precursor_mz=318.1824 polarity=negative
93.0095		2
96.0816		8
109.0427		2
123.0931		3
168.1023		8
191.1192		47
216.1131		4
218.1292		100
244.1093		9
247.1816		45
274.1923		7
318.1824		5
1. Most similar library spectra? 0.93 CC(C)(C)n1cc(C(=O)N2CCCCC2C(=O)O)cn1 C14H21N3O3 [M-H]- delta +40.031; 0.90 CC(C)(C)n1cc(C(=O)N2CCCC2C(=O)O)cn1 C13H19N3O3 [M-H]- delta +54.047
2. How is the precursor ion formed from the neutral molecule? [M-H]-
3. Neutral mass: 319.1896
4. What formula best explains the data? C17H25N3O3
5. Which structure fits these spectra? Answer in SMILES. CC(C)(C)n1cc(C(=O)N2C(C(=O)O)CC3CCCCC32)cn1
6. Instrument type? Bruker timsTOF Pro 2
7. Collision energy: 40 eV
8. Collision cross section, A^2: 182.2
